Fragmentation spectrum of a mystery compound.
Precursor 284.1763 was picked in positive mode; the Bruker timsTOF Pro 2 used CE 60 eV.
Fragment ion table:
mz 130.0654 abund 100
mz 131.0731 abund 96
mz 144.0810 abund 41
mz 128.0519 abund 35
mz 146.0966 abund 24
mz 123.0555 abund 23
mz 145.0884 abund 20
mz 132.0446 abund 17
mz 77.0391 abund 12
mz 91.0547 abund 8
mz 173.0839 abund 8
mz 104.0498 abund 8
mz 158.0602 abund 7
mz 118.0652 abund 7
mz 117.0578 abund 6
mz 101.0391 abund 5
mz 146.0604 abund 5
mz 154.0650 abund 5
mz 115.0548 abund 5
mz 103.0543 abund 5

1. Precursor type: [M+H]+
2. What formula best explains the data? C17H21N3O
3. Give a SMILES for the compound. Cc1cnn(C)c1C(=O)N1c2ccccc2C(C)(C)C1C
4. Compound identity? 1-(1,4-dimethyl-1H-pyrazole-5-carbonyl)-2,3,3-trimethyl-2,3-dihydro-1H-indole
